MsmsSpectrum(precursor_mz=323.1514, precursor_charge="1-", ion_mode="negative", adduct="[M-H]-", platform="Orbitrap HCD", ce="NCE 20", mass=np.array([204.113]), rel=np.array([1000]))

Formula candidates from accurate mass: C18H20N4O2 (+0.2 ppm), C18H28OS2 (+1.6 ppm), C13H20F4N4O (+4.2 ppm), C17H24O6 (+4.3 ppm); 19 CHNOPSFCl formulas within 5 ppm. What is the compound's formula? C18H20N4O2. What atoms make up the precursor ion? C18H19N4O2-. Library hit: 1,4-Piperazinedicarboxanilide. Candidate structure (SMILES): O=C(Nc1ccccc1)N1CCN(C(=O)Nc2ccccc2)CC1.
